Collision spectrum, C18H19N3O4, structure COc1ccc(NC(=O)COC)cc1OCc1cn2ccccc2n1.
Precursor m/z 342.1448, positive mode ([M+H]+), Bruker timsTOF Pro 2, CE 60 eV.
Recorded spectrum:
FAINT (0-5%): 104.050 [C7H6N+] | MODERATE (5-30%): 78.034 | INTENSE (30-100%): 105.045 131.061 [C8H7N2+] 132.068 [C8H8N2+]
